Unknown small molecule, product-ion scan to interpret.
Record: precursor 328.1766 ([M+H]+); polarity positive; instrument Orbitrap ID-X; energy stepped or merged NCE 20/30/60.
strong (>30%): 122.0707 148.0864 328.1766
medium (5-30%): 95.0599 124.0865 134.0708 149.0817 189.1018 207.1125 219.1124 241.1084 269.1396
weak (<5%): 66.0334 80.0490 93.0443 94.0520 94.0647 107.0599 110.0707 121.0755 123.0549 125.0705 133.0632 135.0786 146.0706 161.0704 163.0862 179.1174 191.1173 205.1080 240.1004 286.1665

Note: [M+H]+ assumed; M = 328.1766 - 1.0073 = 327.1693 Da.
14 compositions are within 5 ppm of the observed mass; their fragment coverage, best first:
C17H21N5O2 -0.6 ppm, 100%
C14H22FN5O3 -4.1 ppm, 100%
C12H22ClN9 +2.0 ppm, 91%
C12H21F4N5O +3.4 ppm, 33%
Fragment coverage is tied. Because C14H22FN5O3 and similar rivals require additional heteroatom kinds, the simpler C17H21N5O2 is chosen (-0.6 ppm; RDBE 10).
Explaining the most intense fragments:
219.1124 C12H15N2O2+, loss of C5H7N3
207.1125 C11H15N2O2+, loss of C6H7N3
189.1018 C11H13N2O+, loss of C6H9N3O
148.0864 C8H10N3+, loss of C9H12N2O2
134.0708 C7H8N3+, loss of C10H14N2O2
124.0865 C6H10N3+, loss of C11H12N2O2
122.0707 C6H8N3+, loss of C11H14N2O2
110.0707 C5H8N3+, loss of C12H14N2O2
95.0599 C5H7N2+, loss of C12H15N3O2
Fragments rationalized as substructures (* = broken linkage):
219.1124 *CC(C*)N(C)C(=O)c1noc2c1CCCC2
148.0864 *C1CN(c2ccc(C)nn2)C1
110.0707 *N(*)c1ccc(C)nn1
95.0599 *c1ccc(C)nn1
Output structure Cc1ccc(N2CC(N(C)C(=O)c3noc4c3CCCC4)C2)nn1, formula C17H21N5O2.
